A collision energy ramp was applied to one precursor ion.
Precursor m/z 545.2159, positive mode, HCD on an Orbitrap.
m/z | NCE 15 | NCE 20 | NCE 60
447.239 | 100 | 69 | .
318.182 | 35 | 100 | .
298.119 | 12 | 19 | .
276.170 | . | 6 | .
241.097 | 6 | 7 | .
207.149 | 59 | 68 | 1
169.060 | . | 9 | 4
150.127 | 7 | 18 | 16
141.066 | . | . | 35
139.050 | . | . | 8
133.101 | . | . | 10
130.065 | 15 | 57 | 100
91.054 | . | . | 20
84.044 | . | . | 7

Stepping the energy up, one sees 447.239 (C26H31N4O3+) lose its lead to 130.065 (C9H8N+).
1. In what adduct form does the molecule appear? [M+H]+
2. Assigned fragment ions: 447.239 C26H31N4O3+, 318.182 C17H24N3O3+, 298.119 C16H16N3O3+, 207.149 C12H19N2O+, 150.127 C10H16N+, 141.066 C6H9N2O2+, 133.101 C10H13+, 130.065 C9H8N+
3. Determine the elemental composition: C26H33N4O7P
4. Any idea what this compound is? BRCA1-IN-2
5. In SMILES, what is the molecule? O=C(CNC(=O)C(COP(=O)(O)O)NC(=O)CCc1c[nH]c2ccccc12)NCCCCc1ccccc1
